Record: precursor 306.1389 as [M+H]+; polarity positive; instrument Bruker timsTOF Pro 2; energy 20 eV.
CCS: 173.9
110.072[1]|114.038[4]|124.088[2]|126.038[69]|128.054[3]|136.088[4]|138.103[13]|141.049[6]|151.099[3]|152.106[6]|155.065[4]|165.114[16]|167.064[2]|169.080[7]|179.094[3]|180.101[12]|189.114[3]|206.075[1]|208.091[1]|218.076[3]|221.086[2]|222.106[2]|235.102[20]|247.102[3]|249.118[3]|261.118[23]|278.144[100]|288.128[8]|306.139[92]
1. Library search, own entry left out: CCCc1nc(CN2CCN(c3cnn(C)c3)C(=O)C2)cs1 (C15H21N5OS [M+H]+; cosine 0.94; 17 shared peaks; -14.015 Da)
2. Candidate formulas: C15H25Cl2NO (+1.0 ppm), C14H25ClNO2P (+1.6 ppm), C14H19N5OS (+1.9 ppm), C13H21ClFN3O2 (+3.2 ppm), C19H16FN3 (-3.9 ppm); 28 CHNOPSFCl formulas within 10 ppm
3. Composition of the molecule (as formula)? C14H19N5OS
4. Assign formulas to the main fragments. 288.128 C14H18N5S+; 278.144 C13H20N5S+; 261.118 C13H17N4S+; 180.101 C8H12N4O+; 169.080 C8H13N2S+; 165.114 C8H13N4+; 138.103 C7H12N3+; 126.038 C6H8NS+
5. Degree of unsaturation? 8
6. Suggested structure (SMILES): CCc1nc(CN2CCN(c3cnn(C)c3)C(=O)C2)cs1
